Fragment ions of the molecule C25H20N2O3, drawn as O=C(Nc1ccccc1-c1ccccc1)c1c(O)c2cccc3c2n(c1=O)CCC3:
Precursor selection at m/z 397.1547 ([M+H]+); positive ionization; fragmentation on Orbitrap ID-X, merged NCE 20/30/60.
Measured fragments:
m/z (Th): 81.0695,118.0648,132.0439,132.0803,153.0695,155.0703,160.0752,170.0965,228.0656,379.1436,397.1546
int: 0.026,0.034,0.202,0.111,0.042,0.027,0.375,1.000,0.252,0.049,0.108
annotation: -,-,C8H6NO+,-,C12H9+,-,C10H10NO+,C12H12N+,C13H10NO3+,C25H19N2O2+,C25H21N2O3+
